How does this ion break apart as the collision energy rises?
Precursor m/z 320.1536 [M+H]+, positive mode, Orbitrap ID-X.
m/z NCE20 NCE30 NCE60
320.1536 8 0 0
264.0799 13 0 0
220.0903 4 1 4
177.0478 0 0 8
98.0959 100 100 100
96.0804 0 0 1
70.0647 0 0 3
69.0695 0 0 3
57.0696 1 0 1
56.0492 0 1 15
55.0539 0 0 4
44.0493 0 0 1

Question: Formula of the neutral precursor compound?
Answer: C15H21N5OS
Question: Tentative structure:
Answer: c1cc(-c2nnc(SCCN3CCCC3)n2N)ccc1OC
